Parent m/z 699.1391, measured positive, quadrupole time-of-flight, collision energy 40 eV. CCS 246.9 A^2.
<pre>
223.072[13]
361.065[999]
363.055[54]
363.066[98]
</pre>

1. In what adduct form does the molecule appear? [2M+Na]+
2. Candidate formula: C15H18N2O3S2
3. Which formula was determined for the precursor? C30H36N4NaO6S4+
4. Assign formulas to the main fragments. 361.065 C15H18N2NaO3S2+
